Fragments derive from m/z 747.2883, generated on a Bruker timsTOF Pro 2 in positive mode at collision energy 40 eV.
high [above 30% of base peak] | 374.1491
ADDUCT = [2M+H]+
NEUTRAL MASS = 373.1402
FORMULA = C20H18F3N3O
PRECURSOR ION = C40H37F6N6O2+
